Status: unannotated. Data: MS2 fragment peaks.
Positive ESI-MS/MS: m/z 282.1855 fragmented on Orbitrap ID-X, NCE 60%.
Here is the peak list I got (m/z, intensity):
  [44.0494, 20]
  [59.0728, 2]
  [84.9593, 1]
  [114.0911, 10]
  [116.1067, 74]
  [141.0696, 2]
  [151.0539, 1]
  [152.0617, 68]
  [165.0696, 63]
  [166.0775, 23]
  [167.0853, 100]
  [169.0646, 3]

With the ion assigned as [M+H]+, the free molecule has mass 282.1855 - 1.0073 = 281.1782.
Mass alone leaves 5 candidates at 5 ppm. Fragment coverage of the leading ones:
C19H23NO +0.9 ppm, 100%
C9H21F2N7O +2.3 ppm, 57%
C16H24FNO2 -3.1 ppm, 29%
C11H27N3O3S +3.2 ppm, 29%
C19H23NO is favoured by the fragmentation data (+0.9 ppm; RDBE 9).
Assigned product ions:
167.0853 C13H11+, loss of C6H13NO
166.0775 C13H10+, loss of C6H14NO
165.0696 C13H9+, loss of C6H15NO
116.1067 C6H14NO+, loss of C13H10
44.0494 C2H6N+, loss of C17H18O
Fragment-to-structure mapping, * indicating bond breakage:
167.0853 *C(c1ccccc1)c1ccccc1
166.0775 *C(c1ccccc1)c1ccccc1
165.0696 *C(c1ccccc1)c1ccccc1
116.1067 *OC1CCN(C)CC1
Solution: diphenylpyraline (C19H23NO), SMILES c1ccccc1C(OC1CCN(C)CC1)c1ccccc1.
Classification: Benzenoids > Benzene and substituted derivatives > Diphenylmethanes
